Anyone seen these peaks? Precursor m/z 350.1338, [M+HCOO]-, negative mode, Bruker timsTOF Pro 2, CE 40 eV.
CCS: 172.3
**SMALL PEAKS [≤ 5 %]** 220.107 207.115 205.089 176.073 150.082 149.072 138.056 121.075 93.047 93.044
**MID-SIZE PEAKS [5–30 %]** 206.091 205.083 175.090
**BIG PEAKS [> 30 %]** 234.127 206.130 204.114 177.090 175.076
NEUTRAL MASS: 305.1351
PRECURSOR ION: C14H19F3N3O4-
FRAGMENTS: 206.130 C11H16N3O-; 206.091 C8H11F3N3-; 204.114 C11H14N3O-
FORMULA: C13H18F3N3O2
RDBE: 5
GROUPS: amide; alcohol; pyrimidine; trifluoromethyl
SMILES: CCN(CC(O)C(F)(F)F)C(=O)c1cncnc1C(C)C
